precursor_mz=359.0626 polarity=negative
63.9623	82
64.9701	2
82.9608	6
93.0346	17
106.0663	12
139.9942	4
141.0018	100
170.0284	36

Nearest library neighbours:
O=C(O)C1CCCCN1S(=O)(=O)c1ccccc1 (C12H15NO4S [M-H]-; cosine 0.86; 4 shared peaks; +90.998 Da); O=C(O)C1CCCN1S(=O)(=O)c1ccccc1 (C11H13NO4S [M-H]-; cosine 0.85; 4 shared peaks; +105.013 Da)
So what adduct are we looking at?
[M-H]-
Give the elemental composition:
C13H14F2N4O4S
Major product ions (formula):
170.0284 C7H8NO2S-, 141.0018 C6H5O2S-, 93.0346 C6H5O-, 63.9623 O2S-
Best-matching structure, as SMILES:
CN(Cc1ncnn1CC(F)F)S(=O)(=O)c1ccc(C(=O)O)cc1
Instrument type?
Orbitrap ID-X
CE:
60% (normalized)
